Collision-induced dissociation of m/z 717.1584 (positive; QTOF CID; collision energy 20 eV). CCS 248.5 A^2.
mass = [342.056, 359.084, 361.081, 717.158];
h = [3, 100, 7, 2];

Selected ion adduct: [2M+H]+
From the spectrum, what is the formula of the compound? C15H19ClN2O4S
Deduced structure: COc1ccc(Cl)c(S(=O)(=O)NC2CCC(=O)NC2C2CC2)c1
